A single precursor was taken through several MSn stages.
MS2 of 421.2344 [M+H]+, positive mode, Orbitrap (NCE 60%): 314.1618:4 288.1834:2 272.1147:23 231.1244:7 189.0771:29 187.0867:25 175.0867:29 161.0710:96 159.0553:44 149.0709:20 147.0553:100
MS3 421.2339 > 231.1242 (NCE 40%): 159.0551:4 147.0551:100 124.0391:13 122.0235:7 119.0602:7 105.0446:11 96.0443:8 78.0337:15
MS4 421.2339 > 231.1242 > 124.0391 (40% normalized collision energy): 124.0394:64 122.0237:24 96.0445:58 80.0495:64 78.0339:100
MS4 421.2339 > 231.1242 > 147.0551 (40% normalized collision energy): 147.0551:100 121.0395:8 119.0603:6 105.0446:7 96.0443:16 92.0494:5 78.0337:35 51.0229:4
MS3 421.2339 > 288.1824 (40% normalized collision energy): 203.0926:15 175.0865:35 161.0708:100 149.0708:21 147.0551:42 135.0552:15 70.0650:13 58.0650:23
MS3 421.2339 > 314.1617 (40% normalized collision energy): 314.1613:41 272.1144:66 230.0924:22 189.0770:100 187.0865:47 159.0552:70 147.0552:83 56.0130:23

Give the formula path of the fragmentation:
C23H29N6O2+ -(C11H14N2O)-> C12H15N4O+ -(C4H8N2)-> C8H7N2O+
C23H29N6O2+ -(C8H7NO)-> C15H22N5O+
C23H29N6O2+ -(C7H9N)-> C16H20N5O2+
formula	C23H28N6O2
name	N-BENZYL-4-{3-[3-(PROPAN-2-YL)-1,2,4-OXADIAZOL-5-YL]PYRIDIN-2-YL}-1,4-DIAZEPANE-1-CARBOXAMIDE
smiles	CC(C)c1noc(-c2cccnc2N2CCCN(C(=O)NCc3ccccc3)CC2)n1
